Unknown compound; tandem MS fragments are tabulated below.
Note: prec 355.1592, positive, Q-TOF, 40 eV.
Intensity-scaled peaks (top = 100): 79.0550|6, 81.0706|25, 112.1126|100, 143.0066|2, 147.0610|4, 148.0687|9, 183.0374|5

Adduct [M+H]+ -> M = 355.1592 - 1.0073 = 354.1519 Da
My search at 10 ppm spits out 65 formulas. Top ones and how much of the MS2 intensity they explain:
C18H24ClFN2O2 +2.5 ppm, 100%
C14H17F3N8 -2.6 ppm, 95%
C17H24FN2O3P +3.0 ppm, 100%
C24H19FN2 -3.7 ppm, 95%
C16H20F2N4O3 +4.5 ppm, 98%
Fragments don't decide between C18H24ClFN2O2 and C17H24FN2O3P here. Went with C18H24ClFN2O2 (+2.5 ppm, RDBE 7).
Here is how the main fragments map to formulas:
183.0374 C10H9ClF+, loss of C8H16N2O2
148.0687 C10H9F+, loss of C8H16ClN2O2
147.0610 C10H8F+, loss of C8H17ClN2O2
112.1126 C7H14N+, loss of C11H11ClFNO2
81.0706 C6H9+, loss of C12H16ClFN2O2
Substructures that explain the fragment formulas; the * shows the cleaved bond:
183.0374 *C1CC(c2ccc(F)c(Cl)c2)C1
148.0687 *c1cc(C2CC(*)C2)ccc1F
147.0610 *c1cc(C2CC(*)C2)ccc1F
112.1126 *N(C)CC1(*)CCCC1
Record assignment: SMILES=CN(CC1(O)CCCC1)C(=O)NC1CC(c2ccc(F)c(Cl)c2)C1; formula=C18H24ClFN2O2
